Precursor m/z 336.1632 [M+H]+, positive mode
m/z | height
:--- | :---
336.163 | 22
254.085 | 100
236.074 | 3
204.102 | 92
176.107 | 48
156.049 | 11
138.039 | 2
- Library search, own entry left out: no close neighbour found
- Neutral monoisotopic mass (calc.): 335.1555
- What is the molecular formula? C18H25NO3S
- Fragment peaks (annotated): 254.085 C12H16NO3S+, 204.102 C12H14NO2+, 176.107 C11H14NO+, 156.049 C7H10NOS+
- In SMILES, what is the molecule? O=C(Nc1cccc(CS(=O)C2CCCCC2)c1)C1CCCO1
- MS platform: Bruker timsTOF Pro 2
- Energy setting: 20 eV
- Collision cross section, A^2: 179.1
